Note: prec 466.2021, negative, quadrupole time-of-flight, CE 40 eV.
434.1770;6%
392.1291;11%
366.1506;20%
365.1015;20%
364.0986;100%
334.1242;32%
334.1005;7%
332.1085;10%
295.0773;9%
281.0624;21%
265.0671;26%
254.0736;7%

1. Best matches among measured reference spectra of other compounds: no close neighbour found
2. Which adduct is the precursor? [M-H]-
3. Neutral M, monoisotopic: 467.2090
4. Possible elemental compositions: C22H33N3O6S (+0.8 ppm), C22H36ClF2NO3S (+4.6 ppm), C22H31ClF5N3 (-7.0 ppm), C16H31FN7O6P (+7.8 ppm), C17H37ClF3N5S2 (-8.0 ppm); 185 CHNOPSFCl formulas within 10 ppm
5. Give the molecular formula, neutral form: C22H33N3O6S
6. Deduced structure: COc1ccc(S(=O)(=O)N2CCCCC2)cc1NC(=O)C1CCCN1C(=O)OC(C)(C)C
